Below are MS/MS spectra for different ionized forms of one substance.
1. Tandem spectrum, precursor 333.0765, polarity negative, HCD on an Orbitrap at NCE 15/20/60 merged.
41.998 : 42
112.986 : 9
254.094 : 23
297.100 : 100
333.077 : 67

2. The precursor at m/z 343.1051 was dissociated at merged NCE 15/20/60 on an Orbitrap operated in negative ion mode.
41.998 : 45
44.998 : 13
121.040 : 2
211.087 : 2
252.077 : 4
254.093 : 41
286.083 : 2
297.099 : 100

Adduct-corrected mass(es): 298.1071 from 333.0765 as [M+Cl]-, 298.1069 from 343.1051 as [M+HCOO]-.
{"formula": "C15H14N4O3", "fragments": "from the [M+HCOO]- precursor, 297.099 C15H13N4O3-; 254.093 C14H12N3O2-; 252.077 C14H10N3O2-; 41.998 CNO-", "name": "N2-[carbamoyl(phenyl)methyl]pyridine-2,6-dicarboxamide", "smiles": "c1ccccc1C(NC(=O)c1cccc(C(N)=O)n1)C(N)=O"}
